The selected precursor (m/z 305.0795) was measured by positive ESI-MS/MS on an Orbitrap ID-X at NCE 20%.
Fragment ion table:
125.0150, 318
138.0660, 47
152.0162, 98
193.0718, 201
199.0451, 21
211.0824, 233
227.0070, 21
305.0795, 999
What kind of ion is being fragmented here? [M+H]+. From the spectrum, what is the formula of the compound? C14H13ClN4O2. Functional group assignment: benzene ring, imidazole, pyrimidine, aryl chloride. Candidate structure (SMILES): Cn1cnc2c1c(=O)n(Cc1ccccc1Cl)c(=O)n2C. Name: 1-[(2-chlorophenyl)methyl]-3,7-dimethylpurine-2,6-dione.
